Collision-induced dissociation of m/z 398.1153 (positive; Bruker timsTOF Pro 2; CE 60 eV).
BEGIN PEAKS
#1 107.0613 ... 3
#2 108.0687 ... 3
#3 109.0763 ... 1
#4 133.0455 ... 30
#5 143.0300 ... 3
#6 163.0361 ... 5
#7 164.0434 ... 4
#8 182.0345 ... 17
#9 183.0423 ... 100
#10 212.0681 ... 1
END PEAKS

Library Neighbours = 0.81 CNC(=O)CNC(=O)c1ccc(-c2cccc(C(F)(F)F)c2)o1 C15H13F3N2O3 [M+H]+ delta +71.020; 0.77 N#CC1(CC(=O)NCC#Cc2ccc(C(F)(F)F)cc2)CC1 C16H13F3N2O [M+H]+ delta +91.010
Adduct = [M+H]+
Formula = C18H18F3N3O2S
Precursor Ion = C18H19F3N3O2S+
Fragments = 183.0423 C10H6F3+, 108.0687 C6H8N2+
Smiles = Cn1cc(C2CS(=O)(=O)CCN2CC#Cc2ccc(C(F)(F)F)cc2)cn1
